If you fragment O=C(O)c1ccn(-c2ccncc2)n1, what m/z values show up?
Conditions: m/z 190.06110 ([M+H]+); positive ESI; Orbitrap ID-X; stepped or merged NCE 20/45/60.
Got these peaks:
mz,intensity,formula
52.01801,2,C3H2N+
65.03833,5,
78.03357,5,C5H4N+
79.04138,30,C5H5N+
91.05397,3,
92.04924,9,
95.06013,8,
96.04417,7,
105.04453,4,
111.03127,5,
118.05237,6,
119.06021,52,
146.07131,14,C8H8N3+
190.06146,100,C9H8N3O2+
